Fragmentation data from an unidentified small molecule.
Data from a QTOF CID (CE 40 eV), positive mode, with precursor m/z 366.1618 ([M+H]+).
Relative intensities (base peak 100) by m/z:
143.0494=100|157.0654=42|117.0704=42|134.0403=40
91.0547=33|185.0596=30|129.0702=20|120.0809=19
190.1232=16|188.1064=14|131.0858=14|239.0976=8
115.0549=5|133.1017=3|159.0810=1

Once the [M+H]+ adduct is accounted for, M = 366.1618 - 1.0073 = 365.1545 Da.
Taking C21H20FN3O2 from the 73 candidates at 10 ppm (+1.6 ppm error, RDBE 13).
The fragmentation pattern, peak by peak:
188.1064 C12H14NO+, loss of C9H7FN2O
185.0596 C12H9O2+, loss of C9H12FN3
143.0494 C10H7O+, loss of C11H14FN3O
134.0403 C8H5FN+, loss of C13H16N2O2
131.0858 C10H11+, loss of C11H10FN3O2
129.0702 C10H9+, loss of C11H12FN3O2
120.0809 C8H10N+, loss of C13H11FN2O2
91.0547 C7H7+, loss of C14H14FN3O2; benzyl/tropylium
Which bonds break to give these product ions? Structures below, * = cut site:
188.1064 *C1CCC(=O)N(C)C1c1ccccc1
134.0403 *Cc1cc(C#N)ccc1F
120.0809 *C(c1ccccc1)N(*)C
91.0547 *C(*)c1ccccc1
We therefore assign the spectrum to CN1C(=O)CCC(C(=O)NCc2cc(C#N)ccc2F)C1c1ccccc1, a compound of formula C21H20FN3O2.
